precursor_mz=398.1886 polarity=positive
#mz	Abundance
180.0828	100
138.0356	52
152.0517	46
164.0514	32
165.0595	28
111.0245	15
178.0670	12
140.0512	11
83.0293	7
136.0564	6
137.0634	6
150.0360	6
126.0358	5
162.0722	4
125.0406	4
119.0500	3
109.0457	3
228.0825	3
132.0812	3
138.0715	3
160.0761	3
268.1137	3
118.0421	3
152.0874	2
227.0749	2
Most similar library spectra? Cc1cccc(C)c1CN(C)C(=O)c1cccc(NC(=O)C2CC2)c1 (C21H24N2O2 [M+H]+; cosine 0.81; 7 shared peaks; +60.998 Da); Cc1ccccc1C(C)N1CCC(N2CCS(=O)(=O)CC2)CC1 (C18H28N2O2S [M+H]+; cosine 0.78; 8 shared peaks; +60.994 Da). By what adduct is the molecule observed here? [M+H]+. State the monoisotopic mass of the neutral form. 397.1802. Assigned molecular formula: C22H24FN3O3. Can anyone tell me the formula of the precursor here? C22H25FN3O3+. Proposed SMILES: O=C(CN1CC(C)Oc2c(F)cccc21)NCc1cccc(C(=O)NC2CC2)c1. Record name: N-cyclopropyl-3-{[2-(8-fluoro-2-methyl-3,4-dihydro-2H-1,4-benzoxazin-4-yl)acetamido]methyl}benzamide. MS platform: Bruker timsTOF Pro 2. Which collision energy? 60 eV. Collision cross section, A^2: 188.8.
